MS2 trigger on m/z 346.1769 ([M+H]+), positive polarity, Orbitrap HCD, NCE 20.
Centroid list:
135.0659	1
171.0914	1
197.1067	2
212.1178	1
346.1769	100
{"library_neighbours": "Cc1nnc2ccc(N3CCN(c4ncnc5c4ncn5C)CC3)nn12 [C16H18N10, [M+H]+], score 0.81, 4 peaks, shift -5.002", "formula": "C19H19N7", "smiles": "c12ncccc1ccc(C1CCN(c3nccn4c(C)nnc34)CC1)n2"}
